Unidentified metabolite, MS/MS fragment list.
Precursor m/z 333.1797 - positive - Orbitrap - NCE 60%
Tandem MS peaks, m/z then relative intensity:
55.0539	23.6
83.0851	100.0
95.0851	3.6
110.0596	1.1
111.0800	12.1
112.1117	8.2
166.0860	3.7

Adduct [M+H]+ -> M = 333.1797 - 1.0073 = 332.1724 Da
formula_candidates=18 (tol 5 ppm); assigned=C18H24N2O4; error=-3.6 ppm; rdbe=8
With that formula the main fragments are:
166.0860 C9H12NO2+, loss of C9H13NO2
112.1117 C7H14N+, loss of C11H11NO4
111.0800 C7H11O+, loss of C11H14N2O3
95.0851 C7H11+, loss of C11H14N2O4
83.0851 C6H11+, loss of C12H14N2O4
55.0539 C4H7+, loss of C14H18N2O4
Proposed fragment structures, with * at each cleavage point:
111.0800 *C(=O)C1CCCCC1
83.0851 *C1CCCCC1
Formula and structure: C18H24N2O4; c1c(C(=O)OC)ccc(NC(=O)CNC(=O)C2CCCCC2)c1C
